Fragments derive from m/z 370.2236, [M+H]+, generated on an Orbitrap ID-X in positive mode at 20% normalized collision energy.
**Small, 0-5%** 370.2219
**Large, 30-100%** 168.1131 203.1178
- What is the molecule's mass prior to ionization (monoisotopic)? 369.2165
- Formula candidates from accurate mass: C20H27N5O2 (-0.4 ppm), C15H30F3N5S (-2.9 ppm), C19H31NO6 (+3.2 ppm), C17H28FN5O3 (-3.5 ppm); 16 CHNOPSFCl formulas within 5 ppm
- Anyone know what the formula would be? C20H27N5O2
- Structural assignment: Cc1noc(C2CCCN(C(=O)NCC3CCN(c4ccccc4)C3)C2)n1
